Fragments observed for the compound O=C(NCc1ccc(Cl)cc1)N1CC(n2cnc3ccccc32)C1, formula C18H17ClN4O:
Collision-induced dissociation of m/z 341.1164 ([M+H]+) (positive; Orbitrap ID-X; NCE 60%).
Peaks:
56.0492 999 C3H6N+
119.0600 410 C7H7N2+
125.0149 146 C7H6Cl+
145.0757 89 C9H9N2+
